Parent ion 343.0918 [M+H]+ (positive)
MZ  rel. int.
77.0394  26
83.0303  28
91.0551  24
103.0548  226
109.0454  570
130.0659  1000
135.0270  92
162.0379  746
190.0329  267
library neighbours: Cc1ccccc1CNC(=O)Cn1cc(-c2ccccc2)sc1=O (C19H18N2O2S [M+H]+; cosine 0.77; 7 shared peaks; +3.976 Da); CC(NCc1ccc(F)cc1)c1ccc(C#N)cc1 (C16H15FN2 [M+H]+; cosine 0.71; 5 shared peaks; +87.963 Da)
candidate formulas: C18H15FN2O2S (+2.0 ppm), C23H12F2O (-3.2 ppm), C7H15ClF4N6O3 (+4.4 ppm), C15H16F6S (-9.3 ppm); 104 CHNOPSFCl formulas within 10 ppm
formula: C18H15FN2O2S
precursor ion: C18H16FN2O2S+
fragments: 109.0454 C7H6F+
diagnostic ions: 109.0454 = fluorobenzyl
groups: amide; benzene ring; thiazole; aryl fluoride
smiles: O=C(Cn1cc(-c2ccccc2)sc1=O)NCc1ccccc1F
instrument: Bruker timsTOF Pro 2
collision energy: 40 eV
ccs: 182.3
